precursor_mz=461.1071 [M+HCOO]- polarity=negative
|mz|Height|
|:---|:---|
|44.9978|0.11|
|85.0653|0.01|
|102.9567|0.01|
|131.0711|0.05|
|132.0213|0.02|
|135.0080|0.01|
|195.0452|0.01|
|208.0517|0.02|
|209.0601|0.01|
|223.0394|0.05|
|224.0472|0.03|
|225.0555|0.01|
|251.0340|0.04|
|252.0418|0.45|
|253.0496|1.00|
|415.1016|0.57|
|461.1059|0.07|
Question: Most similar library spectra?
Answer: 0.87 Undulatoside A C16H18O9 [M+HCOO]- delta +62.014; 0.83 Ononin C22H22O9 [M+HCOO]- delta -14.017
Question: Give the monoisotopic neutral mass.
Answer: 416.1107
Question: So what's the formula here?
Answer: C21H20O9
Question: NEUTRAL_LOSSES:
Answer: CH2O2 (formic acid from the adduct) to 415.1016
Question: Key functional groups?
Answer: phenol, alcohol, glycoside, benzene ring
Question: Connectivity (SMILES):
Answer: O=c1c(-c2ccc(O)cc2)coc2cc(OC3OC(CO)C(O)C(O)C3O)ccc12
Question: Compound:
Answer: Daidzin
Question: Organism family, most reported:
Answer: Fabaceae
Question: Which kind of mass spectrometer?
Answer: Orbitrap ID-X
Question: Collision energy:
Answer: NCE 15/20/60 merged
